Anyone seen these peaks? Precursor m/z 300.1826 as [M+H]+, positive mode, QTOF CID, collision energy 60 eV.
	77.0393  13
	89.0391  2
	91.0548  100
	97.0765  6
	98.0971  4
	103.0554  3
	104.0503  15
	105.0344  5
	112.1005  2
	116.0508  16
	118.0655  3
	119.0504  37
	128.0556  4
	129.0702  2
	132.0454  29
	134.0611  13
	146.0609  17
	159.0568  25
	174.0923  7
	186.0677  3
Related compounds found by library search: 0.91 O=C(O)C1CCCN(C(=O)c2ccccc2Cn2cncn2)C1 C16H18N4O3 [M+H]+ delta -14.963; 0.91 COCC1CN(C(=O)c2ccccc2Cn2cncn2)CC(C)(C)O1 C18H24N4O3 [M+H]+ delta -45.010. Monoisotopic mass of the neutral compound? 299.1746. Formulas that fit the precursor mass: C16H21N5O (+2.4 ppm), C15H26ClN3O (-3.7 ppm), C10H23F2N5O3 (-5.3 ppm); 16 CHNOPSFCl formulas within 10 ppm. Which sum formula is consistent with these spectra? C16H21N5O. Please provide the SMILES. N1(C(=O)c2ccccc2Cn2cncn2)CC(C)NC(C)C1.
